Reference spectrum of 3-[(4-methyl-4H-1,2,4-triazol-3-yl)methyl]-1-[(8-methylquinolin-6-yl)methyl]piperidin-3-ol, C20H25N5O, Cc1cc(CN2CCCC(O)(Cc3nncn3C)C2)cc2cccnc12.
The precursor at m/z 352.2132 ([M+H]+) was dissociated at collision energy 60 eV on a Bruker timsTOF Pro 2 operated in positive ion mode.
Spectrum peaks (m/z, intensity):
mass/charge | 98.0715 | 117.0576 | 127.0544 | 128.0498 | 128.0623 | 129.0696 | 130.0663 | 141.0572 | 154.0654 | 155.0727 | 156.0812 | 158.0935
norm. int. | 4 | 5 | 3 | 3 | 8 | 5 | 4 | 5 | 17 | 9 | 100 | 3
ion | C4H8N3+ | - | C10H7+ | C9H6N+ | - | - | C9H8N+ | C10H7N+ | C11H8N+ | C11H9N+ | C11H10N+ | -
CCS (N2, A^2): 185.5
